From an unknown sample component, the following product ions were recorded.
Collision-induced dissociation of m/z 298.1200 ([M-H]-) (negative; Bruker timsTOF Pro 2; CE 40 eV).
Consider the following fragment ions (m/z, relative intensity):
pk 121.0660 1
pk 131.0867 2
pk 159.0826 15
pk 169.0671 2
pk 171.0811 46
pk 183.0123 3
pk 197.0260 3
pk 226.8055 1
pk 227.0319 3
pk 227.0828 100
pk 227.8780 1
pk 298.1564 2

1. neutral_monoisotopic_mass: 299.1270
2. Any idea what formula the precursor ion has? C16H16N3O3-
3. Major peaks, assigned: 171.0811 C12H11O-, 159.0826 C11H11O-
4. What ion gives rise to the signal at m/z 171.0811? C12H11O-
5. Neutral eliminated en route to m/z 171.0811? C4H5N3O2
6. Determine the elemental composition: C16H17N3O3
7. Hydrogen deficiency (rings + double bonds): 10
8. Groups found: amide, benzene ring, furan
9. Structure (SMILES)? CCc1nonc1NC(=O)c1oc2cc(C)c(C)cc2c1C
